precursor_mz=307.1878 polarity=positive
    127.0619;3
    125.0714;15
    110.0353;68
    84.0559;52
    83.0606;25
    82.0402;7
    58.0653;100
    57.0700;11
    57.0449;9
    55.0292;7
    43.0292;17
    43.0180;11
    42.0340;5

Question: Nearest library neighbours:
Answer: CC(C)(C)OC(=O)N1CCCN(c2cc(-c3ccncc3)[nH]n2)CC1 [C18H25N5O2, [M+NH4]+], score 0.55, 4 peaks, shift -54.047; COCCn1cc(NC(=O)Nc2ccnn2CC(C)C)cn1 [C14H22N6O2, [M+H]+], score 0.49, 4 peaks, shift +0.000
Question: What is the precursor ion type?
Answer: [M+H]+
Question: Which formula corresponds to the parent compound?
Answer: C14H22N6O2
Question: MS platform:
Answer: Orbitrap ID-X
Question: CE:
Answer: NCE 60
